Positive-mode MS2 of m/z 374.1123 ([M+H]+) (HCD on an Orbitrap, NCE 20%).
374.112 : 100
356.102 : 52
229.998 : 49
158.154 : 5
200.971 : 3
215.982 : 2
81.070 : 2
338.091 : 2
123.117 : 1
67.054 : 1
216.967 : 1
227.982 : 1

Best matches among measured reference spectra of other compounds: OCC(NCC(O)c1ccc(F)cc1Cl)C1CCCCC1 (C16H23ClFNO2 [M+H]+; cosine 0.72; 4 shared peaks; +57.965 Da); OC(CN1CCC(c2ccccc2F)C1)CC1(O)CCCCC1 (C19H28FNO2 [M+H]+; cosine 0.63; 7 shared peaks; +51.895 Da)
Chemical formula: C17H25BrFNO2
Name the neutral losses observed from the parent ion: H2O (water) to 356.102
SMILES: OCC(CNCC(O)c1ccc(F)c(Br)c1)CC1CCCC1
